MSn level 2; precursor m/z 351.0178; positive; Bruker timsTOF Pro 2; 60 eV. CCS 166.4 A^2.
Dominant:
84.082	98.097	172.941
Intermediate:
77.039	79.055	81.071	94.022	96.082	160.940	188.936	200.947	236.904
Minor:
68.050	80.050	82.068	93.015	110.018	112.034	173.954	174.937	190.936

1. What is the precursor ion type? [M+H]+
2. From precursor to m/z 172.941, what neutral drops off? C6H14N2O2S
3. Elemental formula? C12H16BrFN2O2S
4. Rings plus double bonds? 5
5. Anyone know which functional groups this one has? secondary amine, sulfonamide, benzene ring, piperidine, aryl fluoride, aryl bromide
6. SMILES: C1CCCC(CNS(=O)(=O)c2c(F)cccc2Br)N1
